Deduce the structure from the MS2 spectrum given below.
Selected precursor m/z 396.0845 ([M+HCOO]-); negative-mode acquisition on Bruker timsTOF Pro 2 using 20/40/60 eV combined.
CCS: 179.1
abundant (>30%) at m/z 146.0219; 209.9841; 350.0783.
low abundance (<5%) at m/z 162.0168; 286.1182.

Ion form [M+HCOO]-; neutral M computed as 396.0845 - 44.9982 = 351.0863.
Of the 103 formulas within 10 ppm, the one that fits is C13H16F3N3O3S (-0.4 ppm, RDBE 6).
Sub-formulas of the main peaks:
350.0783 C13H15F3N3O3S-, loss of formic acid from the adduct (CH2O2)
209.9841 C6H3F3NO2S-, loss of C8H14N2O3
Likely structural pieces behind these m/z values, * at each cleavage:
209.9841 *S(=O)(=O)c1ccc(C(F)(F)F)nc1
Record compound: 3-propyl-4-{[6-(trifluoromethyl)pyridin-3-yl]sulfonyl}piperazin-2-one [C13H16F3N3O3S] CCCC1C(=O)NCCN1S(=O)(=O)c1ccc(C(F)(F)F)nc1
